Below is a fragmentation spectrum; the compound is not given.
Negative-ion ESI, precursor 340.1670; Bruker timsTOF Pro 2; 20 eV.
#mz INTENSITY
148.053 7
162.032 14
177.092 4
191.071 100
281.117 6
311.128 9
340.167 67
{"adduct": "[M-H]-", "formula": "C19H23N3O3", "groups": "amide, benzene ring, pyrazole", "smiles": "CCOc1ccc2c(c1)CC(C(=O)Nc1cn(C)nc1C1CC1)CO2", "name": "N-(3-cyclopropyl-1-methyl-1H-pyrazol-4-yl)-6-ethoxy-3,4-dihydro-2H-1-benzopyran-3-carboxamide"}
